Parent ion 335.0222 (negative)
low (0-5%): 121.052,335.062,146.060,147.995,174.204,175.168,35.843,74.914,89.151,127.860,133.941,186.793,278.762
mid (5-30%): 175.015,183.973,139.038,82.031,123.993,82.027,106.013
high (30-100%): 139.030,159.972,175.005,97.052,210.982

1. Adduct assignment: [M-H]-
2. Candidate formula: C13H10Cl2N6O
3. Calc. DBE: 11
4. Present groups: amide; benzene ring; pyrazole; aryl chloride
5. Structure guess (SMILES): Cn1ncnc1NC(=O)c1cnn(-c2ccc(Cl)cc2Cl)c1
6. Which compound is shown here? 1-(2,4-dichlorophenyl)-N-(1-methyl-1H-1,2,4-triazol-5-yl)-1H-pyrazole-4-carboxamide
7. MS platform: Bruker timsTOF Pro 2
8. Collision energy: 40 eV
9. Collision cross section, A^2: 180.8
